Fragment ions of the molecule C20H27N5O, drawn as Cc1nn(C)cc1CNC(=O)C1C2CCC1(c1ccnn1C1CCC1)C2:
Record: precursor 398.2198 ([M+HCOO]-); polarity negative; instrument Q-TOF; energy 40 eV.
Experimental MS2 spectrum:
m/z 121.0762 (4) = C7H9N2-, 147.0931 (25) = C9H11N2-, 173.1090 (4) = C11H13N2-, 201.1392 (56) = C13H17N2-, 213.1047 (2) = C13H13N2O-, 352.2151 (100) = C20H26N5O-.
CCS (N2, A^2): 198.5
